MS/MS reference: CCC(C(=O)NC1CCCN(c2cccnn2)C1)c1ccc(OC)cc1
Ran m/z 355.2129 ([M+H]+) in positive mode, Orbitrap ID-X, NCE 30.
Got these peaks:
355.213 8
179.129 100
162.103 32
149.096 30
121.065 3
